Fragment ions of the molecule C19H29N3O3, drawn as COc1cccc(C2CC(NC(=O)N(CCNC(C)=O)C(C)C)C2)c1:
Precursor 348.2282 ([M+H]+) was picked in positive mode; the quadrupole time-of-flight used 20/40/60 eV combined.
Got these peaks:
strong (>30%): 145.1345 86.0605
medium (5-30%): 129.1031 128.1077
weak (<5%): 87.0558
